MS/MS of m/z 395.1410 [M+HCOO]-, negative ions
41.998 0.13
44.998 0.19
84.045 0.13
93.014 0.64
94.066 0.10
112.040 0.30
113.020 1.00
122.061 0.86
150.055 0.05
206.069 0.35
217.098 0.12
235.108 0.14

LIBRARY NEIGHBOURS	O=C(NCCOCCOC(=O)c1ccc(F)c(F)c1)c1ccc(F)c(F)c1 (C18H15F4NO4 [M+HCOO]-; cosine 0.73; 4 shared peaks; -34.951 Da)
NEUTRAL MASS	350.1442
CANDIDATE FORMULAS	C12H22N4O8 (-2.8 ppm), C8H18F4N8O3 (-2.9 ppm), C18H20F2N2O3 (-4.0 ppm); 34 CHNOPSFCl formulas within 5 ppm
FORMULA	C18H20F2N2O3
PRECURSOR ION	C19H21F2N2O5-
FRAGMENTS	206.069 C10H10N2O3-, 122.061 C7H8NO-, 93.014 C6H2F-
RDBE	9
SMILES	CCc1cc(C(=O)NC(CC)C(O)c2c(F)cccc2F)cc(=O)[nH]1
INSTRUMENT	Orbitrap ID-X
COLLISION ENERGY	60% (normalized)
